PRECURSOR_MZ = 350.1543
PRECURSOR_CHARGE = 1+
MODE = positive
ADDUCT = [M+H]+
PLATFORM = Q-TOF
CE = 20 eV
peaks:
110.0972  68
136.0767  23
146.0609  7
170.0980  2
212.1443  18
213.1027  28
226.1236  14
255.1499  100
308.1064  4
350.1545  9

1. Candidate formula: C17H23N3O3S
2. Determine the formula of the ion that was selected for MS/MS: C17H24N3O3S+
3. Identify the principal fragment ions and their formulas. 255.1499 C16H19N2O+, 226.1236 C15H16NO+, 213.1027 C13H13N2O+, 136.0767 C8H10NO+, 110.0972 C7H12N+
4. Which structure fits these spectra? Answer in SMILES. CNS(=O)(=O)Cc1cccc(CNC(=O)c2cccn2C(C)C)c1
5. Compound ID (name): N-({3-[(methylsulfamoyl)methyl]phenyl}methyl)-1-(propan-2-yl)-1H-pyrrole-2-carboxamide
